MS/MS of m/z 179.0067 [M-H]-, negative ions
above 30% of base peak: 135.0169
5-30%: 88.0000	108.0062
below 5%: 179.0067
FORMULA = C5H3F3N2O2
FRAGMENTS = 135.0169 C4H2F3N2-
SMILES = O=C(O)c1[nH]ncc1C(F)(F)F
INSTRUMENT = Orbitrap ID-X
COLLISION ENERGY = 15% (normalized)
